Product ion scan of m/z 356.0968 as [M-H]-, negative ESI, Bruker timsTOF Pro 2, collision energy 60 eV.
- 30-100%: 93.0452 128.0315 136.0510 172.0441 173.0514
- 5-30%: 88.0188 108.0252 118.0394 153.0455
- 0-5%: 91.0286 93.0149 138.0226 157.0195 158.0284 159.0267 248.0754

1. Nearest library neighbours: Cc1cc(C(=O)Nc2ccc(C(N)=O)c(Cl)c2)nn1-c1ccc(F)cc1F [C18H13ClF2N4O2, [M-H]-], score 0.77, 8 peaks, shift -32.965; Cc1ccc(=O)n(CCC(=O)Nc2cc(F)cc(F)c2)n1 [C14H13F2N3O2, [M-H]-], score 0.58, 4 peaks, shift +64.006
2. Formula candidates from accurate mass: C19H17ClFN3O (-1.0 ppm), C17H13F2N5O2 (+1.0 ppm), C15H21ClN3O3P (+8.9 ppm); 95 CHNOPSFCl formulas within 10 ppm
3. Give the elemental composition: C17H13F2N5O2
4. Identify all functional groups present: amide; benzene ring; pyridine; pyrazole; aryl fluoride
5. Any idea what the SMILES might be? Cc1c(C(=O)Nc2ccc(C(N)=O)nc2)cnn1-c1ccc(F)cc1F
